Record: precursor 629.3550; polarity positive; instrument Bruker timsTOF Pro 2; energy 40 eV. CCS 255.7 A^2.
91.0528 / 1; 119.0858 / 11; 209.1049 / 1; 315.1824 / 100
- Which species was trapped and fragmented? [2M+H]+
- What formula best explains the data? C17H22N4O2
- Peak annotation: 315.1824 C17H23N4O2+; 119.0858 C9H11+
- Resolved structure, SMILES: Cc1cc(C)cc(CN(C)C(=O)C2CCc3n[nH]c(=O)n3C2)c1
